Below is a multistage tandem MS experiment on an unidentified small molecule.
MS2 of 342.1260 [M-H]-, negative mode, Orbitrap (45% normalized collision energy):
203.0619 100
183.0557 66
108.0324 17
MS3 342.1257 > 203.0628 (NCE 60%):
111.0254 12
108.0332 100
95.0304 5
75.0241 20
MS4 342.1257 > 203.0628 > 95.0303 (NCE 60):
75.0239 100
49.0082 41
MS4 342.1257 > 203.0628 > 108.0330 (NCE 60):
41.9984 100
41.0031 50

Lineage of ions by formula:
C18H17FN3O3- -(C7H9NO2)-> C11H8FN2O- -(C5H4N2O)-> C6H4F-
C18H17FN3O3- -(C7H9NO2)-> C11H8FN2O- -(C6H4F)-> C5H4N2O-
1. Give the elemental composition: C18H18FN3O3
2. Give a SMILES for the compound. O=C(CC1CCCC(=O)N1)Nc1ccc(Oc2ccccc2F)nc1
